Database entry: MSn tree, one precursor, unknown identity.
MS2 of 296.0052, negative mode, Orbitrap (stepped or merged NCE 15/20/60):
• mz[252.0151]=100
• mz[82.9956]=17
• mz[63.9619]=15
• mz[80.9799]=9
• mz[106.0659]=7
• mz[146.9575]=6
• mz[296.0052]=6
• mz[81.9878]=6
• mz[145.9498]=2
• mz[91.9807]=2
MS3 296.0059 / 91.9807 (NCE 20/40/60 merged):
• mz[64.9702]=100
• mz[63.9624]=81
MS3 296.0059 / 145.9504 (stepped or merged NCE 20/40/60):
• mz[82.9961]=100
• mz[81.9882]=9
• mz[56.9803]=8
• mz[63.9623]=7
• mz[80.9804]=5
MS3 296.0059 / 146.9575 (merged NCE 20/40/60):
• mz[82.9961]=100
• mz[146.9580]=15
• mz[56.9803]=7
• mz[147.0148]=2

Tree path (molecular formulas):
C12H10NO4S2-, minus C11H8O2S gives CH2NO2S-
C12H10NO4S2-, minus C8H8NO2 gives C4H2O2S2-
C12H10NO4S2-, minus C8H7NO2 gives C4H3O2S2-
1. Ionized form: [M-H]-
2. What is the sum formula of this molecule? C12H11NO4S2
3. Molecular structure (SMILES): CN(c1ccccc1)S(=O)(=O)c1csc(C(=O)O)c1
